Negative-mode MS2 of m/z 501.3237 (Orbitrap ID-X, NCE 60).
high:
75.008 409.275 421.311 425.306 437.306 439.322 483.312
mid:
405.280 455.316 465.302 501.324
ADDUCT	[M-H]-
FORMULA	C30H46O6
GROUPS	carboxylic acid; alcohol
NAME	Medicagenic acid
SMILES	CC1(C)CCC2(C(=O)O)CCC3(C)C(=CCC4C5(C)CC(O)C(O)C(C)(C(=O)O)C5CCC43C)C2C1
REPORTED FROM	Medicago sativa, Medicago lupulina, Medicago truncatula, Barringtonia acutangula, among others
